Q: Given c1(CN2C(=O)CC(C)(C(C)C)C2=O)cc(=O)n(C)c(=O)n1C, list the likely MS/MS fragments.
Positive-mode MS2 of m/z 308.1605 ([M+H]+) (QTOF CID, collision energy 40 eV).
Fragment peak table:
113.072 999
111.081 472
96.045 220
168.102 206
140.108 119
223.145 77
170.092 66
83.049 62
125.071 49
83.086 46
Ion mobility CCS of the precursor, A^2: 172.0
